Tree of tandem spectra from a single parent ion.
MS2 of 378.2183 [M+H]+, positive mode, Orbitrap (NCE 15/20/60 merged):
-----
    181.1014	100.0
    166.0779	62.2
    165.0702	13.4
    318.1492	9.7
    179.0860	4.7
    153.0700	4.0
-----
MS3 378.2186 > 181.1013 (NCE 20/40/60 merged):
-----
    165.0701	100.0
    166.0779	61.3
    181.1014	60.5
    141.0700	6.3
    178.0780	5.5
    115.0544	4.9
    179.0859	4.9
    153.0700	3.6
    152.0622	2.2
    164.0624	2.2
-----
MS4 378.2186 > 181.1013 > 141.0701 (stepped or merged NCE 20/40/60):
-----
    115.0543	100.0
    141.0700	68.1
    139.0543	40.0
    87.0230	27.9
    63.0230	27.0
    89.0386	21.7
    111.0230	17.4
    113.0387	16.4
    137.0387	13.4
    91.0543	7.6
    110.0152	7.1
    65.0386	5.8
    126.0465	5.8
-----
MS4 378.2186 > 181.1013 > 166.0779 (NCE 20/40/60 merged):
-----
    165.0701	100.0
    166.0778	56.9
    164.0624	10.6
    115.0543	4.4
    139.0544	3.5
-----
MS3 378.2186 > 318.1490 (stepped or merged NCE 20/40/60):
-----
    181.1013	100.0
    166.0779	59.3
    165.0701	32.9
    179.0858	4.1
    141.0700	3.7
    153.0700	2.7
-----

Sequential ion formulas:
C23H28N3O2+ -(C9H15N3O2)-> C14H13+ -(C3H4)-> C11H9+
C23H28N3O2+ -(C9H15N3O2)-> C14H13+ -(CH3)-> C13H10+
C23H28N3O2+ -(C2H8N2)-> C21H20NO2+
State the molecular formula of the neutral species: C23H27N3O2. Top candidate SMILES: COc1nc(OCc2cccc(-c3ccccc3)c2C)ccc1CNCCN.
